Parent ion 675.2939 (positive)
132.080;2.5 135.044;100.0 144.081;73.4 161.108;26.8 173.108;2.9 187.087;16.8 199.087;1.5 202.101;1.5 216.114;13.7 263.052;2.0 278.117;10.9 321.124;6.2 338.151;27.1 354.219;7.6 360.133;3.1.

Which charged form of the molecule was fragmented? [2M+H]+
Monoisotopic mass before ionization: 337.1426
Formula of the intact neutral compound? C19H19N3O3
What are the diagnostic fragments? 135.044 = methylenedioxybenzyl or methoxybenzoyl
Groups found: urea; benzene ring; indole
Structure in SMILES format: O=C(NCCc1c[nH]c2ccccc12)NCc1ccc2c(c1)OCO2
MS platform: Bruker timsTOF Pro 2
Collision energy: 40 eV
Collision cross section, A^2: 249.9
